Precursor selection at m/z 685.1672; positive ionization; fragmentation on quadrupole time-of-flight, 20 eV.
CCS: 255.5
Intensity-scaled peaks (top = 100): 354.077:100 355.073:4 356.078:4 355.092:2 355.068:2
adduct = [2M+Na]+
formula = C17H17NO4S
precursor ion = C34H34N2NaO8S2+
rdbe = 10
